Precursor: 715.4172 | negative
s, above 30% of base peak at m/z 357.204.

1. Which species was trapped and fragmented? [2M-H]-
2. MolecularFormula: C18H26N6O2
3. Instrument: Bruker timsTOF Pro 2
4. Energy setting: 20 eV
5. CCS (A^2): 263.8
